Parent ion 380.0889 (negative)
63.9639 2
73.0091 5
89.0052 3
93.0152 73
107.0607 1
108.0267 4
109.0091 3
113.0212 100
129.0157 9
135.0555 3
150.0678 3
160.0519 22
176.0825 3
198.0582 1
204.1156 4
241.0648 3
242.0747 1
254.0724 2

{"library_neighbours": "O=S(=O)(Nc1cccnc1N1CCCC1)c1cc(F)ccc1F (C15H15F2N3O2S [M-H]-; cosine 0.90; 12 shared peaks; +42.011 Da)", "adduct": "[M-H]-", "formula": "C17H17F2N3O3S", "fragments": "176.0825 C9H10N3O-, 160.0519 C8H6N3O-, 135.0555 C7H7N2O-, 113.0212 C6H3F2-", "smiles": "NC(=O)c1ccc(N2CCCC2)c(NS(=O)(=O)c2ccc(F)cc2F)c1", "name": "3-(2,4-difluorobenzenesulfonamido)-4-(pyrrolidin-1-yl)benzamide", "instrument": "Bruker timsTOF Pro 2", "collision_energy": "60 eV", "ccs": "182.4"}
